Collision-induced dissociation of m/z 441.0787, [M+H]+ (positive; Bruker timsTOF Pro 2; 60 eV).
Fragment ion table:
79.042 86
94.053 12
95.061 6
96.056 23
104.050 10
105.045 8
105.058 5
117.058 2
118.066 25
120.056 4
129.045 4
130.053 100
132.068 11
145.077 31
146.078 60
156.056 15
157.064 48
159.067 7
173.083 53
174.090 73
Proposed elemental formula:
C21H17ClN4O3S
Connectivity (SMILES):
Cc1c(-c2ccncc2)n[nH]c1NS(=O)(=O)c1ccc(Oc2cccc(Cl)c2)cc1
